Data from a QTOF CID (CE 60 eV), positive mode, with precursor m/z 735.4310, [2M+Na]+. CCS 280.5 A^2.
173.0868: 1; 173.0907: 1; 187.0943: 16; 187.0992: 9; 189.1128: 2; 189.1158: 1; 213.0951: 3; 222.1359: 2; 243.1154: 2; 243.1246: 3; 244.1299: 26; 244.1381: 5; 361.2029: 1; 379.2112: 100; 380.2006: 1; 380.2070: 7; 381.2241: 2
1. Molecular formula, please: C20H28N4O2
2. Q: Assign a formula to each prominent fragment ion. 379.2112 C20H28N4NaO2+; 243.1246 C13H15N4O+; 187.0992 C10H11N4+
3. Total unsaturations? 9
4. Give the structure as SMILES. CCc1nc2n(n1)CCCC2NC(=O)C(C)Oc1cccc(C(C)C)c1
